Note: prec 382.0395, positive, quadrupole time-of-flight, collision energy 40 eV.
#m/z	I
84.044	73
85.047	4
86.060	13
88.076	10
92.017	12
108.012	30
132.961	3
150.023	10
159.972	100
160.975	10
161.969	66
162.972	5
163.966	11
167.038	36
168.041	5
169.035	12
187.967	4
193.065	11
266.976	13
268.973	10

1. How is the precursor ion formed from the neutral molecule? [M+H]+
2. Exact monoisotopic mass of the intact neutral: 381.0317
3. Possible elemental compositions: C13H17Cl2N3O4S (+1.4 ppm), C10H13F5N3O3PS (-3.5 ppm), C9H12F5N5O2S2 (-8.0 ppm), C17H11N5O2S2 (-8.4 ppm); 172 CHNOPSFCl formulas within 10 ppm
4. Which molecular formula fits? C13H17Cl2N3O4S
5. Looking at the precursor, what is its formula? C13H18Cl2N3O4S+
6. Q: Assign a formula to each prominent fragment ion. 159.972 C6H4Cl2N+; 108.012 C2H6NO2S+; 84.044 C4H6NO+
7. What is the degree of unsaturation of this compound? 6
8. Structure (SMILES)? CN(CC(=O)Nc1c(Cl)cccc1Cl)S(=O)(=O)N1CCOCC1
